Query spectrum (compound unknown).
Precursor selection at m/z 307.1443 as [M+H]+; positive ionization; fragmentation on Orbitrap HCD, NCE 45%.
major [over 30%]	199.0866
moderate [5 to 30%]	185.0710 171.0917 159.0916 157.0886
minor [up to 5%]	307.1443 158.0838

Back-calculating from [M+H]+, 307.1443 - 1.0073 yields a neutral mass of 306.1370 Da.
5 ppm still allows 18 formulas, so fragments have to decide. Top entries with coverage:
C10H20FN6O2P +0.3 ppm, 94%
C19H18N2O2 +0.6 ppm, 100%
C9H16F2N8O2 +1.9 ppm, 100%
C16H19FN2O3 -3.1 ppm, 100%
C7H21F2N6O3P -3.5 ppm, 93%
Parsimony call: C19H18N2O2 (+0.6 ppm, RDBE 12) beats C9H16F2N8O2, which covers the fragments equally but needs more heteroatom kinds.
Fragment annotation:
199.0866 C12H11N2O+, loss of C7H8O
185.0710 C11H9N2O+, loss of C8H10O
171.0917 C11H11N2+, loss of C8H8O2
159.0916 C10H11N2+, loss of C9H8O2
158.0838 C10H10N2+, loss of C9H9O2
Bond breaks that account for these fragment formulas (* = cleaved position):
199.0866 *CC(=O)Nc1cccc2nc(C)ccc12
185.0710 *C(=O)Nc1cccc2nc(C)ccc12
159.0916 *Nc1cccc2nc(C)ccc12
158.0838 *Nc1cccc2nc(C)ccc12
We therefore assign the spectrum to O(CC(=O)Nc1cccc2nc(C)ccc12)c1cccc(C)c1, a compound of formula C19H18N2O2.
